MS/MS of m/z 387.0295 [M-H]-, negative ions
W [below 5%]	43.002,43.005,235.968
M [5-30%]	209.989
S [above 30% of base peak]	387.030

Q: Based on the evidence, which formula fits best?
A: C15H12ClF3N4OS
Q: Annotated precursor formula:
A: C15H11ClF3N4OS-
Q: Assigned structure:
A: O=C(Nc1cnc(-c2ccc(Cl)s2)nc1)N1CC2CC2(C(F)(F)F)C1
Q: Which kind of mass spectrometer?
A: Orbitrap ID-X
Q: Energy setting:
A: NCE 20%
